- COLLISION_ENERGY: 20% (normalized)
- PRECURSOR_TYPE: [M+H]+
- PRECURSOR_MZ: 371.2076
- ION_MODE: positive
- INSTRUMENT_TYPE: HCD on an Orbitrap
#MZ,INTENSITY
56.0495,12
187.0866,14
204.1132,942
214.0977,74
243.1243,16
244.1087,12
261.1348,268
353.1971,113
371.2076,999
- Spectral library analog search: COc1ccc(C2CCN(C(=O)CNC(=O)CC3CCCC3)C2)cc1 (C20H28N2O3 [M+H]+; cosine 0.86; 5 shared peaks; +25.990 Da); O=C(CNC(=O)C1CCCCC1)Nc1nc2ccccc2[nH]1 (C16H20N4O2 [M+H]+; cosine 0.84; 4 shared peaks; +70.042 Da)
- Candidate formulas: C20H26N4O3 (-0.5 ppm), C14H32Cl2N6O (-3.1 ppm), C17H32F2O4S (+3.7 ppm); 28 CHNOPSFCl formulas within 5 ppm
- MolecularFormula: C20H26N4O3
- Major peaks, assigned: 353.1971 C20H25N4O2+, 261.1348 C13H17N4O2+, 204.1132 C11H14N3O+
- What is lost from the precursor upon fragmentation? H2O (water) to 353.1971
- Equivalents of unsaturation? 10
- Moieties: amide; benzene ring; pyrazole
- Structure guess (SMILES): Cc1c(NC(=O)CNC(=O)C2CCCCC2)c(=O)n(-c2ccccc2)n1C
